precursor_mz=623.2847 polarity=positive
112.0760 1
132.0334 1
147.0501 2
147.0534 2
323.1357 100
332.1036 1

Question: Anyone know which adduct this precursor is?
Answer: [2M+Na]+
Question: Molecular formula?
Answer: C17H20N2O3
Question: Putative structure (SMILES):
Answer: CCOc1ccc(CCC(=O)Nc2ncccc2OC)cc1
Question: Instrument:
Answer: Bruker timsTOF Pro 2
Question: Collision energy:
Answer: 60 eV
Question: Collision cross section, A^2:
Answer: 249.6
